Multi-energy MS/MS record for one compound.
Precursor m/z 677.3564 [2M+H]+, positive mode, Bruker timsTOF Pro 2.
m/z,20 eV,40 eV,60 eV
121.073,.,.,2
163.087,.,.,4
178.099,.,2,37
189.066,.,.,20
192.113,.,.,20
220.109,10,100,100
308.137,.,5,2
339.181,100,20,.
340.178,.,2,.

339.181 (C19H23N4O2+) dominates at low energy and 220.109 (C11H14N3O2+) at high energy.
1. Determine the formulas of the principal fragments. 339.181 C19H23N4O2+; 220.109 C11H14N3O2+; 192.113 C10H14N3O+; 189.066 C10H9N2O2+; 178.099 C9H12N3O+
2. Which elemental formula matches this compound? C19H22N4O2
3. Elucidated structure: CN1C(=O)CCC(C(=O)N2Cc3ccccc3C2)C1c1cnn(C)c1
